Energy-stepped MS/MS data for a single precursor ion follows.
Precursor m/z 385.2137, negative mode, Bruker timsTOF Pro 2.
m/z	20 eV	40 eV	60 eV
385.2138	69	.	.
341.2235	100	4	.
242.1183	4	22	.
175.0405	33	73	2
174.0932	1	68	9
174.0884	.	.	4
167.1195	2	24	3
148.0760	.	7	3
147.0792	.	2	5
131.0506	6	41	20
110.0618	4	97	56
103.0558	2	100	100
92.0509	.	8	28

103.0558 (C8H7-) becomes the base peak at high energy, while 341.2235 (C21H29N2O2-) holds that role at low energy.
1. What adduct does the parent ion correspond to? [M-H]-
2. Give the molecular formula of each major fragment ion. 341.2235 C21H29N2O2-; 242.1183 C15H16NO2-; 175.0405 C10H7O3-; 174.0932 C11H12NO-; 167.1195 C9H15N2O-; 131.0506 C9H7O-; 110.0618 C6H8NO-; 103.0558 C8H7-
3. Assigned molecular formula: C22H30N2O4
4. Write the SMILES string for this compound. CC1CCCN(C(=O)C2CCN(C(=O)CC(C(=O)O)c3ccccc3)CC2)C1
